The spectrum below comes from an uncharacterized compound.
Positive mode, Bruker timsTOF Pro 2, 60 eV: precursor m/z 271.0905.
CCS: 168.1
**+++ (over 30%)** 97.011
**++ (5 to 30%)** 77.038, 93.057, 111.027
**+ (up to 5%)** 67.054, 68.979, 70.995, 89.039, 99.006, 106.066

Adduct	[M+H]+
Diagnostic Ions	77.038 = phenyl
Formula	C15H14N2OS
Smiles	N#CCc1ccc(NC(=O)CCc2ccsc2)cc1
